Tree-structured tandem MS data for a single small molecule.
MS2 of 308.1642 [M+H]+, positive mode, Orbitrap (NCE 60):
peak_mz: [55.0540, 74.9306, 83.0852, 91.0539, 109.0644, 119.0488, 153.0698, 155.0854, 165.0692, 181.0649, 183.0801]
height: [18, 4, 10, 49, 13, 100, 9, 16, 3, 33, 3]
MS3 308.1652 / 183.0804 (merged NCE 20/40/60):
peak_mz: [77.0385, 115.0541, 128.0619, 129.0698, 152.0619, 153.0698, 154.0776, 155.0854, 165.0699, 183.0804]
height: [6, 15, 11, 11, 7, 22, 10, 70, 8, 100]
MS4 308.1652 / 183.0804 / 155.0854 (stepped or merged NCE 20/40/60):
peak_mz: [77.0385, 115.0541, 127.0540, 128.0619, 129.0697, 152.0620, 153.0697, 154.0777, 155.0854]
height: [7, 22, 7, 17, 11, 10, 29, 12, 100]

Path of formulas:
C20H22NO2+, minus C7H11NO gives C13H11O+, minus CO gives C12H11+
FORMULA	C20H21NO2
SMILES	C1CCCCC1NC(=O)Cc1coc2ccc3ccccc3c12
